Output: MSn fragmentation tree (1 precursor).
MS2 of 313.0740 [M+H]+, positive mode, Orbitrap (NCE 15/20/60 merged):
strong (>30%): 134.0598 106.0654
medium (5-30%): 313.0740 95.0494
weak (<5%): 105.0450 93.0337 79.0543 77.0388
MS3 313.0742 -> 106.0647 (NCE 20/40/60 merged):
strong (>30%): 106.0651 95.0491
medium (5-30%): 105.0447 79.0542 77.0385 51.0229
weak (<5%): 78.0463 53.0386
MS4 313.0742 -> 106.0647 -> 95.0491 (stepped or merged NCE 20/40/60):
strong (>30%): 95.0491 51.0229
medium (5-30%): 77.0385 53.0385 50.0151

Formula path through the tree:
C17H14ClN2O2+ -(C10H6ClNO2)-> C7H8N+
{"formula": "C17H13ClN2O2", "smiles": "c1cc2c(OC(=O)N(C)c3ccccc3)ccnc2cc1Cl"}
